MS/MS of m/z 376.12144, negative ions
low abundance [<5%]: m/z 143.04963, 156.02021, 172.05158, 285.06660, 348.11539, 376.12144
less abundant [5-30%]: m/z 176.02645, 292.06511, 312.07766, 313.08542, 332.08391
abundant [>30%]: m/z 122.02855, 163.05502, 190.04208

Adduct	[M-H]-
Formula	C20H16FN5O2
Groups	amide, methoxy, benzene ring, aryl fluoride
Smiles	COc1ccc(C(=O)Nc2ccc(F)c(-n3nnnc3C)c2)c2ccccc12
Instrument	Orbitrap ID-X
Collision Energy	30% (normalized)
